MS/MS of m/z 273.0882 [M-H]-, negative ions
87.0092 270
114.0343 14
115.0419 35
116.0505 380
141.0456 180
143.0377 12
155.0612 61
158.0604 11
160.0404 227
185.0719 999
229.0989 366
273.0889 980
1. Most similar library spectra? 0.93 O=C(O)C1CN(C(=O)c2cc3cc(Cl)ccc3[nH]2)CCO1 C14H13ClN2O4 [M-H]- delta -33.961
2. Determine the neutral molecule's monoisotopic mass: 274.0954
3. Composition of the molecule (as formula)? C14H14N2O4
4. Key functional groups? carboxylic acid; amide; benzene ring; indole; morpholine
5. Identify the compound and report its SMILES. O=C(O)C1CN(C(=O)c2cccc3cc[nH]c23)CCO1
6. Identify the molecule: 4-(1H-indole-7-carbonyl)morpholine-2-carboxylic acid
7. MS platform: Bruker timsTOF Pro 2
8. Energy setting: 20/40/60 eV combined
9. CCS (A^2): 159.9
